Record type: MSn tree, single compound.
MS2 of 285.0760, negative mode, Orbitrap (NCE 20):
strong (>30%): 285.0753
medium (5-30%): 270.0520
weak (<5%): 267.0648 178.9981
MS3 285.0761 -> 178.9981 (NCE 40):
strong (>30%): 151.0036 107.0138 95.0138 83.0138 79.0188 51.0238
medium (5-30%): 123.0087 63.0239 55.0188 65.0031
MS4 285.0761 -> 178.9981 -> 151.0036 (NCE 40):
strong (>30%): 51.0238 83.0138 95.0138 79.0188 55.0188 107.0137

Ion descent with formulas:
C16H13O5- -(C8H10)-> C8H3O5- -(CO)-> C7H3O4-
Question: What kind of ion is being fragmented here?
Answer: [M-H]-
Question: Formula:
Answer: C16H14O5
Question: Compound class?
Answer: Flavonoids / O-methylated flavonoids
Question: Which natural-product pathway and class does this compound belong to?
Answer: Shikimates and Phenylpropanoids > Flavonoids
Question: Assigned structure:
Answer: COc1cc2c(cc1O)OC(c1ccccc1)C(O)C2=O
Question: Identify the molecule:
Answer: 7-Hydroxy-6-methoxydihydroflavonol
Question: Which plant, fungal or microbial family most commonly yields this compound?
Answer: Rhytismataceae
